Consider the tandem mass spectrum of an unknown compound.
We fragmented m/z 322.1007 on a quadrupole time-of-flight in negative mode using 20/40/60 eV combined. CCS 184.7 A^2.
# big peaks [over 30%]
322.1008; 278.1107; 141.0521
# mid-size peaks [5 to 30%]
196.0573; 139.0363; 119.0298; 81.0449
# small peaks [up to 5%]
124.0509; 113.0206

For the [M-H]- case the neutral comes to 322.1007 + 1.0073 = 323.1080 Da.
Taking C15H15F2N3O3 from the 56 candidates at 10 ppm (-0.5 ppm error, RDBE 9).
Sub-formulas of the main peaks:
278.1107 C14H14F2N3O-, loss of carbon dioxide (CO2)
141.0521 C8H7F2-, loss of C7H7N3O3
139.0363 C8H5F2-, loss of C7H9N3O3
124.0509 C5H6N3O-, loss of C10H8F2O2
119.0298 C8H4F-, loss of C7H10FN3O3
81.0449 C4H5N2-, loss of C11H9F2NO3
Substructures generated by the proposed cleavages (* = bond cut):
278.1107 *c1cnn(C)c1C(=O)NCC(C)c1cc(F)cc(F)c1
141.0521 *C(C)c1cc(F)cc(F)c1
139.0363 *C(C)c1cc(F)cc(F)c1
124.0509 *NC(=O)c1c(*)cnn1C
The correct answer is 5-{[2-(3,5-difluorophenyl)propyl]carbamoyl}-1-methyl-1H-pyrazole-4-carboxylic acid, C15H15F2N3O3, SMILES c1c(F)cc(C(C)CNC(=O)c2c(C(=O)O)cnn2C)cc1F.
